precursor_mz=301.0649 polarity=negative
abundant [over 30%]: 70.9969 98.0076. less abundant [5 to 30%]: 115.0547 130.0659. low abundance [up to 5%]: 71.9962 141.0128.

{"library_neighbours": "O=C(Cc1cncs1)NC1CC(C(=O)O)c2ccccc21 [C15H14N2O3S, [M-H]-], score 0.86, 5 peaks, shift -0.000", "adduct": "[M-H]-", "candidate_formulas": "C15H14N2O3S (-1.1 ppm), C7H16ClFN6O2S (-2.1 ppm), C9H17Cl2FN4O2 (+3.0 ppm), C12H13ClF2N4O (-8.0 ppm); 58 CHNOPSFCl formulas within 10 ppm", "formula": "C15H14N2O3S", "rdbe": "10", "smiles": "Cc1ncsc1C(=O)NC1CC(C(=O)O)c2ccccc21", "name": "3-(4-methyl-1,3-thiazole-5-amido)-2,3-dihydro-1H-indene-1-carboxylic acid", "instrument": "Bruker timsTOF Pro 2", "collision_energy": "40 eV", "ccs": "168.9"}
